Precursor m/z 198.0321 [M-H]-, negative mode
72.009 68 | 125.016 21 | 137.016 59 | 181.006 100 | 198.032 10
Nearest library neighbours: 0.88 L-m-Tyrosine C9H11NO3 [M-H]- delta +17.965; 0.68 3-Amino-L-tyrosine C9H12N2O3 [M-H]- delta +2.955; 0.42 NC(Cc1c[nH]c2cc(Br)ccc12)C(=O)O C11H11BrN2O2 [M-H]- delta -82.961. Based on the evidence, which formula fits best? C9H10ClNO2. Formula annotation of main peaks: 181.006 C9H6ClO2-, 137.016 C8H6Cl-, 125.016 C7H6Cl-, 72.009 C2H2NO2-. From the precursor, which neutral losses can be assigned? H3N (ammonia) to 181.006. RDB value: 5. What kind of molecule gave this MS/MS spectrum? Organic acids and derivatives > Carboxylic acids and derivatives > Amino acids, peptides, and analogues. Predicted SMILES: C(N)(Cc1ccc(Cl)cc1)C(=O)O. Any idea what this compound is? Fenclonine. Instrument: Orbitrap ID-X. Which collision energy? 30% (normalized).
